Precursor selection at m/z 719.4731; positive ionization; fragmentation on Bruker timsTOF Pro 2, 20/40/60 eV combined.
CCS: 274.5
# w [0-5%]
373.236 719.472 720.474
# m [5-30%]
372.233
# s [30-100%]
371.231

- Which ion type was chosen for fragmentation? [2M+Na]+
- What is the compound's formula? C20H32N2O3
- Which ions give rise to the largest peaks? 371.231 C20H32N2NaO3+
